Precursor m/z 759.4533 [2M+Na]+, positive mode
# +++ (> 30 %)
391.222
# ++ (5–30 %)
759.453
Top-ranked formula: C20H28N6O. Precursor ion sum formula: C40H56N12NaO2+. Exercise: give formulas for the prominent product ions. 391.222 C20H28N6NaO+. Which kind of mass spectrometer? Bruker timsTOF Pro 2. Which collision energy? stepped 20/40/60 eV. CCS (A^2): 266.9.
